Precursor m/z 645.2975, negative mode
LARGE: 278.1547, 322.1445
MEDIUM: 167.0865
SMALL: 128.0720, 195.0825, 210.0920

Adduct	[2M-H]-
Formula	C20H21NO3
Groups	carboxylic acid, amide, benzene ring, piperidine
Smiles	O=C(O)C1CCCN(C(=O)C2CC2c2ccc3ccccc3c2)C1
Instrument	Bruker timsTOF Pro 2
Collision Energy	60 eV
Ccs	246.0
